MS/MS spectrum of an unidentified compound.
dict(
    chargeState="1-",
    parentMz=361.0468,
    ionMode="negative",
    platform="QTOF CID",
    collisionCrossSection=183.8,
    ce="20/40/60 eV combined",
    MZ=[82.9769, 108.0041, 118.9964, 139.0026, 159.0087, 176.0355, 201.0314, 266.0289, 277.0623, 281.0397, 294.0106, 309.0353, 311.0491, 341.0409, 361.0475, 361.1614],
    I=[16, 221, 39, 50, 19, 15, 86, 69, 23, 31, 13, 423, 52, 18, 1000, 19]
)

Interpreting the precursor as [M-H]- gives M = 361.0468 + 1.0073, i.e. 362.0541 Da.
Formula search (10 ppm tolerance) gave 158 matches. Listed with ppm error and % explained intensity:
C10H12FN6O6P +0.2 ppm, 100%
C10H12F2N8OS2 -0.8 ppm, 100%
C17H12F2N2O3S +1.1 ppm, 100%
C12H15F5N2OS2 -1.4 ppm, 100%
C15H14F4N2S2 +1.7 ppm, 100%
Equal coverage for C17H12F2N2O3S and C15H14F4N2S2 in the MS/MS; the formula we report is C17H12F2N2O3S (+1.1 ppm, RDBE 12).
Reading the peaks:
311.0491 C16H11N2O3S-, loss of CF2
309.0353 C16H9N2O3S-, loss of CH2F2
201.0314 C10H5N2O3-, loss of C7H6F2S
139.0026 C7H4FS-, loss of C10H7FN2O3
118.9964 C7H3S-, loss of C10H8F2N2O3
108.0041 C6H4S-, loss of C11H7F2N2O3
Taken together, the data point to 4-[(difluoromethyl)sulfanyl]-N-(2-methyl-1,3-dioxo-2,3-dihydro-1H-isoindol-5-yl)benzamide (C17H12F2N2O3S; CN1C(=O)c2ccc(NC(=O)c3ccc(SC(F)F)cc3)cc2C1=O).
Alternative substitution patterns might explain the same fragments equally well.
